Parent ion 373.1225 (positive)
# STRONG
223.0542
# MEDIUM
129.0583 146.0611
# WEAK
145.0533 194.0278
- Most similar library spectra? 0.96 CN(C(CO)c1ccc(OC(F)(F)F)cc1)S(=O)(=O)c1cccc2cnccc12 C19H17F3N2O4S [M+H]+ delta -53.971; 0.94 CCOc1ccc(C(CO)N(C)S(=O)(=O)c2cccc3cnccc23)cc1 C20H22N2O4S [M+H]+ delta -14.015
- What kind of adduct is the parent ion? [M+H]+
- Formulas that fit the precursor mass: C19H17F5O2 (+0.9 ppm), C13H19F3N2O7 (+2.1 ppm), C19H20N2O4S (+2.3 ppm), C11H19ClF2N6O4 (+7.5 ppm); 128 CHNOPSFCl formulas within 10 ppm
- Neutral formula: C19H20N2O4S
- Precursor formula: C19H21N2O4S+
- Give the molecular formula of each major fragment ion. 194.0278 C9H8NO2S+; 146.0611 C9H8NO+; 129.0583 C9H7N+
- Identify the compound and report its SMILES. COc1ccc(C(CO)N(C)S(=O)(=O)c2cccc3cnccc23)cc1
- Instrument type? Bruker timsTOF Pro 2
- Collision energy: 40 eV
- Collision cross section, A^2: 187.5
